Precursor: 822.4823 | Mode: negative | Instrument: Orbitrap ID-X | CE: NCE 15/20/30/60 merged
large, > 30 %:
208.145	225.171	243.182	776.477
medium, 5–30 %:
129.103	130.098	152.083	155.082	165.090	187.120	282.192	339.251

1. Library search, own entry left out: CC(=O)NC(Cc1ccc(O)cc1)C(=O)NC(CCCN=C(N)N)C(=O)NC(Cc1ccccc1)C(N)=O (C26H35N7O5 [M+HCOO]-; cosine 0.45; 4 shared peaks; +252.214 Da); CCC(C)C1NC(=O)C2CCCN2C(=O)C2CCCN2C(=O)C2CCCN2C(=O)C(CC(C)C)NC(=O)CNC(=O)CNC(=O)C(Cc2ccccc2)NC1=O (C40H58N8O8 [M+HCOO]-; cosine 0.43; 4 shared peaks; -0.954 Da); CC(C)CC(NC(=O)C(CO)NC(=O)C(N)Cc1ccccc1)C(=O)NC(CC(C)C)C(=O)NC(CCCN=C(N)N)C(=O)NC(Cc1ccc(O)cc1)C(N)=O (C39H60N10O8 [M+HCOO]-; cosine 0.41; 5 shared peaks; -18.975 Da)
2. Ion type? [M+HCOO]-
3. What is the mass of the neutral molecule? 777.4861
4. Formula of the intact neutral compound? C36H63N11O8
5. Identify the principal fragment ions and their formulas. 776.477 C36H62N11O8-; 243.182 C11H23N4O2-; 225.171 C11H21N4O-; 208.145 C11H18N3O-; 130.098 C5H12N3O-
6. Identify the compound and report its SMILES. CCC(C)C(NC(=O)C(CC(C)C)NC(=O)c1ccco1)C(=O)NCC(=O)NC(CCCN=C(N)N)C(=O)NC(CC(C)C)C(=O)NC(CCCN)C(N)=O
7. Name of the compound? 2-furoyl-LIGRLO-amide
